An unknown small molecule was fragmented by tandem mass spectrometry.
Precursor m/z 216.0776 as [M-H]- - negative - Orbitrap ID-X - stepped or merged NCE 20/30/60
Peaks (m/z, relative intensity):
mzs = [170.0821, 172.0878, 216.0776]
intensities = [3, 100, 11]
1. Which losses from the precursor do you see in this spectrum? CO2 (carbon dioxide) to 172.0878
2. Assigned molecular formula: C11H11N3O2
3. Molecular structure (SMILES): CCNc1ncnc2cc(C(=O)O)ccc12
